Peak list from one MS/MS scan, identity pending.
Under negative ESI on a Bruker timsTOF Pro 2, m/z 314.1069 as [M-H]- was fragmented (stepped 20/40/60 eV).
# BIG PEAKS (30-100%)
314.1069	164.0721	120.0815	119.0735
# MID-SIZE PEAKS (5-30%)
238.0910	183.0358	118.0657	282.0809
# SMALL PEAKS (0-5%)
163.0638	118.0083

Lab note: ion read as [M-H]-, so M = 314.1069 + 1.0073 = 315.1142 Da.
Mass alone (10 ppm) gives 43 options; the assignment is C14H21NO5S, error +0.4 ppm, RDBE 5.
MS2 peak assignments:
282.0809 C13H16NO4S-, loss of methanol (CH4O)
238.0910 C12H16NO2S-, loss of C2H4O3
183.0358 C8H9NO2S-, loss of C6H11O3
164.0721 C9H10NO2-, loss of C5H10O3S
163.0638 C9H9NO2-, loss of C5H11O3S
120.0815 C8H10N-, loss of C6H10O5S
118.0657 C8H8N-, loss of C6H12O5S
Bond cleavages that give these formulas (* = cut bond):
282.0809 *C(C)(C)CS(=O)(=O)Nc1cc(C)c(C)cc1C(=O)O
238.0910 *c1cc(C)c(C)cc1NS(=O)(=O)CC(*)(C)C
183.0358 *c1cc(C)c(C)cc1NS(*)(=O)=O
164.0721 *Nc1cc(C)c(C)cc1C(=O)O
So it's COC(C)(C)CS(=O)(=O)Nc1cc(C)c(C)cc1C(=O)O, which fits C14H21NO5S.
